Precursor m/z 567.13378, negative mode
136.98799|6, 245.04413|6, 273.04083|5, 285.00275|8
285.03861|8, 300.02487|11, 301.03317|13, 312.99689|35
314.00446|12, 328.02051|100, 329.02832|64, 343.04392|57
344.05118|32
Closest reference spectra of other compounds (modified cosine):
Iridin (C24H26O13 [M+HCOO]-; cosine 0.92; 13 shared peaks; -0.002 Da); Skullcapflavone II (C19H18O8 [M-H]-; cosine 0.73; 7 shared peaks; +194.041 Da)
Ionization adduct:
[M+HCOO]-
So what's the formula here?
C24H26O13
Key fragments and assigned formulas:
344.05118 C17H12O8-; 343.04392 C17H11O8-; 301.03317 C15H9O7-
Q: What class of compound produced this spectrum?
Isoflavonoids / Isoflavonoid O-glycosides
What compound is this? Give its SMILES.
COc1cc(OC)c(-c2coc3cc(OC4OC(CO)C(O)C(O)C4O)c(OC)c(O)c3c2=O)cc1O
Instrument:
Orbitrap ID-X
Which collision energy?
NCE 60
